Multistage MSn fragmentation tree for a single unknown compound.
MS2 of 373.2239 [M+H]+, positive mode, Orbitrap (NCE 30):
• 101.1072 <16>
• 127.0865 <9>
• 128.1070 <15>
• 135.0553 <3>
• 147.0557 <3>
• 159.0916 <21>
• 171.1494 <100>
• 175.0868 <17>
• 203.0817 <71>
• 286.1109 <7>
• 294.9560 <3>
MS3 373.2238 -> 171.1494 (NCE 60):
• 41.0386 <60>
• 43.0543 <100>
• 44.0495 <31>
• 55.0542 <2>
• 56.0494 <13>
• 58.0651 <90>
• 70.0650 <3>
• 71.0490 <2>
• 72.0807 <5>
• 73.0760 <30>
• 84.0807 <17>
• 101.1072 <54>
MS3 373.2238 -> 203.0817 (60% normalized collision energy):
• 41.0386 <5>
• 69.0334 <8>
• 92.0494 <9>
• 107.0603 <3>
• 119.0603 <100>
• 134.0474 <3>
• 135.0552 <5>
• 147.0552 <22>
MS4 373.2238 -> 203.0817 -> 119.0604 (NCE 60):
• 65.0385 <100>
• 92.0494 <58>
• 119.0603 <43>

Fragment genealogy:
C20H29N4O3+ -(C11H10N2O2)-> C9H19N2O+
C20H29N4O3+ -(C9H18N2O)-> C11H11N2O2+ -(C4H4O2)-> C7H7N2+
- Give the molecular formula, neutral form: C20H28N4O3
- Molecular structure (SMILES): CC(C)C(=O)N1CCCN(C(=O)Nc2ccccc2N2CCCC2=O)CC1
